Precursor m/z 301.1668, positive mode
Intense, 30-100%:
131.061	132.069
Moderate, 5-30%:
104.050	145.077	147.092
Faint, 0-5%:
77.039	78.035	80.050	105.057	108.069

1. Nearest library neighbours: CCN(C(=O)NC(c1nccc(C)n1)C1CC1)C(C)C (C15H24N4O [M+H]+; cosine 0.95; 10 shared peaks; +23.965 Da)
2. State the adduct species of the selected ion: [M+H]+
3. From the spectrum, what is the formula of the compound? C16H20N4O2
4. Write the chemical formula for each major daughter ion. 147.092 C9H11N2+; 145.077 C9H9N2+; 132.069 C8H8N2+; 131.061 C8H7N2+; 108.069 C6H8N2+; 105.057 C7H7N+; 104.050 C7H6N+
5. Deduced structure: Cc1ccnc(C(NC(=O)c2cc(C(C)C)on2)C2CC2)n1
6. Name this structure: N-[cyclopropyl(4-methylpyrimidin-2-yl)methyl]-5-(propan-2-yl)-1,2-oxazole-3-carboxamide
7. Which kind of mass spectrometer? Bruker timsTOF Pro 2
8. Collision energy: 60 eV
9. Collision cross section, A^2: 176.7
